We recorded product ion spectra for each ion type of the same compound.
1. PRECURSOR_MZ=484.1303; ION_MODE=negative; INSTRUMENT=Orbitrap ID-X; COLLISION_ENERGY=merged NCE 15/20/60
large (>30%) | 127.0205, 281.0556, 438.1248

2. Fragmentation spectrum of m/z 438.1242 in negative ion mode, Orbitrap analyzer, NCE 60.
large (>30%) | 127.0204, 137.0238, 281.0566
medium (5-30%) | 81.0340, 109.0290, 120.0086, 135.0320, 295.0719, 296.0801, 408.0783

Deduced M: 439.1321 from 484.1303 as [M+HCOO]-; 439.1315 from 438.1242 as [M-H]-.
formula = C21H21N5O4S
fragments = from the [M-H]- precursor, 408.0783 C19H14N5O4S-
smiles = CCc1nnc2sc(-c3ccc(NC(=O)c4cc(OC)c(OC)c(OC)c4)cc3)nn12
